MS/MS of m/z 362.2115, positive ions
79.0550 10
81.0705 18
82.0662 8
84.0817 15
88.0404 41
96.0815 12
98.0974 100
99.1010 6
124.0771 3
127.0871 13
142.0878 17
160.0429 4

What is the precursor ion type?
[M+H]+
Possible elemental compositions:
C24H27NO2 (+0.1 ppm), C16H31N3O4S (+1.9 ppm), C16H31F4NOS (-5.6 ppm); 36 CHNOPSFCl formulas within 10 ppm
Based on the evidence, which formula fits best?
C16H31N3O4S
Which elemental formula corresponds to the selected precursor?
C16H32N3O4S+
Which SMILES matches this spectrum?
CCCOC1CCCN(C(=O)NCC2CCN(S(C)(=O)=O)C2)CC1
Which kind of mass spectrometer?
Bruker timsTOF Pro 2
CE:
60 eV
CCS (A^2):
182.3
